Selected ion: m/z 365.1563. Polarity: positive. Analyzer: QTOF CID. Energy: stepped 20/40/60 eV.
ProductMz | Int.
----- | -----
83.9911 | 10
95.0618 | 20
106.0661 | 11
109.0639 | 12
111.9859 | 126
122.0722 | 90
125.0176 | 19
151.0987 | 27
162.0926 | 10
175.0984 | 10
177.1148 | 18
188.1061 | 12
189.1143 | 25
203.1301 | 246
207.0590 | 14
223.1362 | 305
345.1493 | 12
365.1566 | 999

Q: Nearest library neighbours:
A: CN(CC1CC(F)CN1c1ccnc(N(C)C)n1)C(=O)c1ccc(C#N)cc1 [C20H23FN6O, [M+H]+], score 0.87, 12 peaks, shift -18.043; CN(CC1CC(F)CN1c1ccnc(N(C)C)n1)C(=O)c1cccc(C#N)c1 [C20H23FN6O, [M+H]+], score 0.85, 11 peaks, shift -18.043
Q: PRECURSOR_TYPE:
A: [M+H]+
Q: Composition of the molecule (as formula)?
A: C16H21FN6OS
Q: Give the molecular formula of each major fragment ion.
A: 223.1362 C11H16FN4+, 111.9859 C4H2NOS+
Q: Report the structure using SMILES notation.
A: CN(CC1CC(F)CN1c1ccnc(N(C)C)n1)C(=O)c1cscn1
